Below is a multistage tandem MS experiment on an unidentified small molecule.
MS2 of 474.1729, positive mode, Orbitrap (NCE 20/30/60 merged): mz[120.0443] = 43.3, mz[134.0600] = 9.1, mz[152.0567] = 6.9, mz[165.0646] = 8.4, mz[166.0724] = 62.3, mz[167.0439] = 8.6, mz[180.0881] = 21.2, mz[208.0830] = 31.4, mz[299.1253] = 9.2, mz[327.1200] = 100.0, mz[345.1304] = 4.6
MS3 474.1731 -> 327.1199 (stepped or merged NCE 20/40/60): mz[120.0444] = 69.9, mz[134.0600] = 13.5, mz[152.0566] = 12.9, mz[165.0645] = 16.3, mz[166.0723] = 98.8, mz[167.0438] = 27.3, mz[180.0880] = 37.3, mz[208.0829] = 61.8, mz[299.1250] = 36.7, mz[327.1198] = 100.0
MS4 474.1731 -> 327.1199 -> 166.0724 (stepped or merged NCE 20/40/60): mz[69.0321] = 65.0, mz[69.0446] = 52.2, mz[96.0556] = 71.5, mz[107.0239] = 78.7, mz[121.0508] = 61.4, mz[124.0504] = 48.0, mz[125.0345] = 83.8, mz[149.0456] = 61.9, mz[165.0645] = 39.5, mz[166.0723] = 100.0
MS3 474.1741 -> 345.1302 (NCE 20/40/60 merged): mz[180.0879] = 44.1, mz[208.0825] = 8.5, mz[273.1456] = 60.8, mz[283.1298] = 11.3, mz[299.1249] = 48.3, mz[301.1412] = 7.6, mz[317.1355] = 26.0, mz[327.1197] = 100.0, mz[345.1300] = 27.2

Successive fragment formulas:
C20H24N7O7+ -(C5H9NO4)-> C15H15N6O3+ -(C9H7NO2)-> C6H8N5O+
C20H24N7O7+ -(C5H7NO3)-> C15H17N6O4+
adduct: [M+H]+
formula: C20H23N7O7
class: Pteridines and derivatives / Pterins and derivatives
smiles: Nc1nc(=O)c2c([nH]1)NCC(CNc1ccc(C(=O)NC(CCC(=O)O)C(=O)O)cc1)N2C=O
name: Calcium levofolinate
main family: Hominidae
